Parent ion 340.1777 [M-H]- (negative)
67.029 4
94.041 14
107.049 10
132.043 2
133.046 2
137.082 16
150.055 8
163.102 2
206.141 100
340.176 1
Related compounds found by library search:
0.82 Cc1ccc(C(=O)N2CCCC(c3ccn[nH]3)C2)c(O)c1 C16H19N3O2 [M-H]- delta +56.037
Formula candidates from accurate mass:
C18H23N5O2 (-0.6 ppm), C13H26F3N5S (-3.3 ppm), C18H28FNO2S (+7.3 ppm); 29 CHNOPSFCl formulas within 10 ppm
Elemental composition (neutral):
C18H23N5O2
Name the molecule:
2-(3-{[(4-aminopyrimidin-2-yl)methyl](methyl)amino}pyrrolidine-1-carbonyl)-5-methylphenol
Please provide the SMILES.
Cc1ccc(C(=O)N2CCC(N(C)Cc3nccc(N)n3)C2)c(O)c1
Which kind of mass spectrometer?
Bruker timsTOF Pro 2
Collision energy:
40 eV
Collision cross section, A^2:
181.8
